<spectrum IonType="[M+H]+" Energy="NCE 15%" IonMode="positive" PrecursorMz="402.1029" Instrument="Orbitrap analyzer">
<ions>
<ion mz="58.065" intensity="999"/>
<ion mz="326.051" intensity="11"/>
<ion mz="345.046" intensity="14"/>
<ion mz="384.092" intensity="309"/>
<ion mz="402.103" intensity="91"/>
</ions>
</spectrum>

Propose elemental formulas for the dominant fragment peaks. 384.092 C20H16ClFN3O2+; 58.065 C3H8N+. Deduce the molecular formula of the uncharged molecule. C20H17ClFN3O3. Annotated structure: CC(CO)NC(=O)c1cc(-c2ccc(Cl)cc2)nn(-c2cccc(F)c2)c1=O.
